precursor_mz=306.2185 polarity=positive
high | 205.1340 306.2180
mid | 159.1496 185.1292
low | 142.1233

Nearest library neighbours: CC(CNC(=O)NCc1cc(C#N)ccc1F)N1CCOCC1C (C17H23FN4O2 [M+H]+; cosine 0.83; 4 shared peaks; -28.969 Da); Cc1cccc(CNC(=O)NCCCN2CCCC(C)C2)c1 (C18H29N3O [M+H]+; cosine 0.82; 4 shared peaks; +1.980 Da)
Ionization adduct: [M+H]+
Best-fit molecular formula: C17H27N3O2
Top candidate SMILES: CC(CNC(=O)NCCc1ccccc1)N1CCOCC1C
MS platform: Bruker timsTOF Pro 2
CE: 20 eV
CCS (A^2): 171.1
